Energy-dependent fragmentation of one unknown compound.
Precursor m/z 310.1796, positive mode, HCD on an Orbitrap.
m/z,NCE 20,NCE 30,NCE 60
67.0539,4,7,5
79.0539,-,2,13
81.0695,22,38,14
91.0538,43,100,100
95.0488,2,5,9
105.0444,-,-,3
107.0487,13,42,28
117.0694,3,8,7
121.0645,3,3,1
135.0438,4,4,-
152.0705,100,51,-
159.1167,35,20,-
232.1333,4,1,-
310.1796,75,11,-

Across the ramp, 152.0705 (C8H10NO2+) is the base peak at the low end and 91.0538 (C7H7+) at the high end.
adduct: [M+H]+
fragments: 159.1167 C12H15+, 152.0705 C8H10NO2+, 107.0487 C7H7O+, 91.0538 C7H7+, 81.0695 C6H9+, 79.0539 C6H7+
formula: C20H23NO2
smiles: O=C(COc1ccccc1)NCC1(c2ccccc2)CCCC1
